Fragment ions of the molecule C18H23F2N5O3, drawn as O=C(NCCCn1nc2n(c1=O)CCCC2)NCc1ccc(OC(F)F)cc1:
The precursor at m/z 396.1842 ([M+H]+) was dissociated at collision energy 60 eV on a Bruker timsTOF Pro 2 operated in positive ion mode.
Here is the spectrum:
82.0655 11
107.0499 32
140.0827 3
152.0827 100
157.0467 11 C8H7F2O+
180.1137 24
CCS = 194.3
